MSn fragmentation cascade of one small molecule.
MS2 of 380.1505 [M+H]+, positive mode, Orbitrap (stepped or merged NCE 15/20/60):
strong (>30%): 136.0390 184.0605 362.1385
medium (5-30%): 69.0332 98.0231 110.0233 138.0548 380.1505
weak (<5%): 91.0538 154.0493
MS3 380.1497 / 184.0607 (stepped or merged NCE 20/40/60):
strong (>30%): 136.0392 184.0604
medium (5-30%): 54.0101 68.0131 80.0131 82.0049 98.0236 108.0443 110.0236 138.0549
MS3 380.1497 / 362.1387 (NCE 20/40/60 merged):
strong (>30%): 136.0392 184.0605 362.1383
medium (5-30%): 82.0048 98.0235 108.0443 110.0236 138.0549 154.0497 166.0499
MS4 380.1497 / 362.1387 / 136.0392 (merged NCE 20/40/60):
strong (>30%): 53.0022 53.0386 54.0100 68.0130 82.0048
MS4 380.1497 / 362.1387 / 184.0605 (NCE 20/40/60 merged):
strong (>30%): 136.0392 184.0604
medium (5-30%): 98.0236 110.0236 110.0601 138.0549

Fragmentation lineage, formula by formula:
C22H22NO5+, minus C14H12O gives C8H10NO4+
C22H22NO5+, minus H2O gives C22H20NO4+, minus C15H14O2 gives C7H6NO2+
C22H22NO5+, minus H2O gives C22H20NO4+, minus C14H10 gives C8H10NO4+
Give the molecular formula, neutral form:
C22H21NO5
Canonical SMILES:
O=C1C2C3c4ccccc4C(c4ccccc43)C2C(=O)N1C(CO)(CO)CO
